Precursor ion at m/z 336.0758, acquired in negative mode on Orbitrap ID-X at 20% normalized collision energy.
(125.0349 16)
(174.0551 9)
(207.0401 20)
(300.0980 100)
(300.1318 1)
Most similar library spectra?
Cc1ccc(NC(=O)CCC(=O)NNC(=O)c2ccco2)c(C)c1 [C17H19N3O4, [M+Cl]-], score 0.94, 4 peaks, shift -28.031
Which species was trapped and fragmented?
[M+Cl]-
So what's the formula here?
C15H15N3O4
Main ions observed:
300.0980 C15H14N3O4-, 207.0401 C9H7N2O4-
Anyone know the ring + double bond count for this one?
10
Substructures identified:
amide, benzene ring, furan
Deduced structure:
O=C(NNC(=O)CCC(=O)Nc1ccccc1)c1ccco1
Common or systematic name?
4-[2-(2-furoyl)hydrazino]-4-oxo-N-phenylbutanamide
